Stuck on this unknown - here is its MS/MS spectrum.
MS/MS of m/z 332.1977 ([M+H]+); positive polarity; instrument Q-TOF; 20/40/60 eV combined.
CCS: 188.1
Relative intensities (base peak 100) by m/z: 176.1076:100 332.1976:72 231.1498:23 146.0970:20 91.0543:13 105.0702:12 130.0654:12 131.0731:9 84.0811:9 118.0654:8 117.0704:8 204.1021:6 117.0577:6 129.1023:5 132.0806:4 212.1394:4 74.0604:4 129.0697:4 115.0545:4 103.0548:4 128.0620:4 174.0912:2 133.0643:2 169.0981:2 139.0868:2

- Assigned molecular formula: C18H25N3O3
- Translate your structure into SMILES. O=C(CN1CCOC(c2ccccc2)C1)NC1CCCCNC1=O
